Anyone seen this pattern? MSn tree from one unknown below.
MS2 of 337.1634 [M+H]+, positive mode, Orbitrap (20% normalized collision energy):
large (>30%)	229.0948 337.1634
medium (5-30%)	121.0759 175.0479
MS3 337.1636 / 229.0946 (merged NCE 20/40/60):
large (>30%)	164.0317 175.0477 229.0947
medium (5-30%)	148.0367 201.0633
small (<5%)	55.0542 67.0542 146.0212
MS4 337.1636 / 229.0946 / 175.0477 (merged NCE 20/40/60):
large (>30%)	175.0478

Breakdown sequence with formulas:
C17H20F3N4+, minus C6H8N2 gives C11H12F3N2+, minus C4H6 gives C7H6F3N2+
1. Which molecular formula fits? C17H19F3N4
2. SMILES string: CN(c1ccccn1)C1CCN(c2ccc(C(F)(F)F)cn2)CC1
